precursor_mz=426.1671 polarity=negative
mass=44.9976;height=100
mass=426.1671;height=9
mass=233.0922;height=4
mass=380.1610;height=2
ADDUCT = [M+HCOO]-
FORMULA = C21H23N3O4
FRAGMENTS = 233.0922 C12H13N2O3-, 44.9976 CHO2-
SMILES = O=C(NCCc1ccccc1)NCC1CC(=O)N(c2ccc3c(c2)OCO3)C1
INSTRUMENT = Orbitrap ID-X
COLLISION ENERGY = stepped or merged NCE 15/20/60
